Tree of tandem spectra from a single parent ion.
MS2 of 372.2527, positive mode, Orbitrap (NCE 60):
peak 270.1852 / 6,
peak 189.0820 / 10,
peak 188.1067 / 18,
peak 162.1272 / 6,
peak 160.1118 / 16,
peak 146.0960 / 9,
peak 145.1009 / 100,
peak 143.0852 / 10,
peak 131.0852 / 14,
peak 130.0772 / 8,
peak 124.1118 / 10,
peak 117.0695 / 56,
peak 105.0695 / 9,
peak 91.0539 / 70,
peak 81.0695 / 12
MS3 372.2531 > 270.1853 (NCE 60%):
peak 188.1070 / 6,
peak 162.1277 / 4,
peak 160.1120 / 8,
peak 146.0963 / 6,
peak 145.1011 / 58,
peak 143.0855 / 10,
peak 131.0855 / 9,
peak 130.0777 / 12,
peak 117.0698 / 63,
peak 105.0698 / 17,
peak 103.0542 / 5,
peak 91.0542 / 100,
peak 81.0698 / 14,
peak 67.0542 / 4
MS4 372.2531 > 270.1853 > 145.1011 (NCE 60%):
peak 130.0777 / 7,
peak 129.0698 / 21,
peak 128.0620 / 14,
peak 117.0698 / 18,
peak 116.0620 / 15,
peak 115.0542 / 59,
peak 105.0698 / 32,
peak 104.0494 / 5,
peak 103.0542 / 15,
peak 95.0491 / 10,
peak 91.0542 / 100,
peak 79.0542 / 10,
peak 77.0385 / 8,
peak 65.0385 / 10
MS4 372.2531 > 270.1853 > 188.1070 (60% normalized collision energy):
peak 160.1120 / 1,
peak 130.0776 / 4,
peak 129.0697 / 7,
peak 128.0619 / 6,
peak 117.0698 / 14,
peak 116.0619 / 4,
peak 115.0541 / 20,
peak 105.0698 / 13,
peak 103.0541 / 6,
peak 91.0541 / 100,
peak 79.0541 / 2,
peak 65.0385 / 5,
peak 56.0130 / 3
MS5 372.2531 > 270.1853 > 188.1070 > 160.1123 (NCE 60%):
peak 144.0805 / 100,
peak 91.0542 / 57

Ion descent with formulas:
C23H34NO3+ -(C5H10O2)-> C18H24NO+ -(C7H11NO)-> C11H13+
C23H34NO3+ -(C5H10O2)-> C18H24NO+ -(C6H10)-> C12H14NO+ -(CO)-> C11H14N+
adduct: [M+H]+
formula: C23H33NO3
smiles: O=C(C1CCC(OCC2CCCO2)CC1)N1CCC(c2ccccc2)CC1
